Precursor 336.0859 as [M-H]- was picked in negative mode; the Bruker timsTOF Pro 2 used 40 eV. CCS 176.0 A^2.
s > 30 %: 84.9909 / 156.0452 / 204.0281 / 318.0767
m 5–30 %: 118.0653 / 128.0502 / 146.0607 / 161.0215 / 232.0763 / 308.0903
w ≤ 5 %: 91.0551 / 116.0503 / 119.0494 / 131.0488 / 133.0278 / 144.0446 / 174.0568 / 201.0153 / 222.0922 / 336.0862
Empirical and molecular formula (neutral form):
C17H14F3NO3
Functional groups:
amide; alcohol; benzene ring; trifluoromethyl
Best-matching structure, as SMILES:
O=C(NC1c2ccccc2CC1O)c1ccc(OC(F)(F)F)cc1
Give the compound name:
N-[(1R,2S)-2-hydroxy-2,3-dihydro-1H-inden-1-yl]-4-(trifluoromethoxy)benzamide
